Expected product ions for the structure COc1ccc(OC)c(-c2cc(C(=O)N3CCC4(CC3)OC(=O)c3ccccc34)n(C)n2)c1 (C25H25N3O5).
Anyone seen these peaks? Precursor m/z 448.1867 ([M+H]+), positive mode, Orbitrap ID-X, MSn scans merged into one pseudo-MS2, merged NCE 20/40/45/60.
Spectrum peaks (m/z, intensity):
68.0493  98 (C4H6N+) | 91.0541  59 (C7H7+) | 115.0541  150 (C9H7+) | 133.0283  79 (C8H5O2+) | 141.0697  119 (C11H9+) | 148.0518  114 (C9H8O2+) | 159.0551  219 (C9H7N2O+) | 169.0646  139 (C12H9O+) | 176.0705  130 (C10H10NO2+) | 187.0501  216 (C10H7N2O2+) | 202.0736  205 (C11H10N2O2+) | 217.0971  344 (C12H13N2O2+) | 245.0918  761 (C13H13N2O3+) | 274.1184  66 (C14H16N3O3+) | 286.1186  59 (C15H16N3O3+) | 448.1856  1000 (C25H26N3O5+)
